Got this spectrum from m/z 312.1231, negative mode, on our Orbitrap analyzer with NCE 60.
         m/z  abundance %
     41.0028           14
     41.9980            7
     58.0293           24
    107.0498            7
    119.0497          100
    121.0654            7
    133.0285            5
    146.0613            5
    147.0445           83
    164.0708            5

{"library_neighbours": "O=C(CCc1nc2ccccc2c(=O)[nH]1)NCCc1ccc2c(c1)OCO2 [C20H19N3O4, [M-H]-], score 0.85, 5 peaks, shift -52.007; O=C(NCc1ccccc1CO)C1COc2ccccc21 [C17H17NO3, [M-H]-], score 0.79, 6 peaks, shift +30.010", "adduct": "[M-H]-", "neutral_mass": "313.1314", "formula": "C18H19NO4", "precursor_ion": "C18H18NO4-", "fragments": "164.0708 C9H10NO2-, 147.0445 C9H7O2-, 121.0654 C8H9O-, 119.0497 C8H7O-, 107.0498 C7H7O-, 58.0293 C2H4NO-, 41.9980 CNO-, 41.0028 C2HO-", "diagnostic_ions": "41.9980 = cyanate", "rdbe": "10", "groups": "amide; alcohol; benzene ring", "name": "N-[2-(1,3-benzodioxol-5-yl)ethyl]-2-(2-hydroxyethyl)benzamide", "smiles": "O=C(NCCc1ccc2c(c1)OCO2)c1ccccc1CCO"}
